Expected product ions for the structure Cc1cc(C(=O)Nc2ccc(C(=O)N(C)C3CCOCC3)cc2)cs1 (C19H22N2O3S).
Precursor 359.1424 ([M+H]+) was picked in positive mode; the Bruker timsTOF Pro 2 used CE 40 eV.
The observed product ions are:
m/z (Th): 121.029; 125.006; 244.043
Int.: 16; 100; 22
CCS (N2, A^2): 197.5
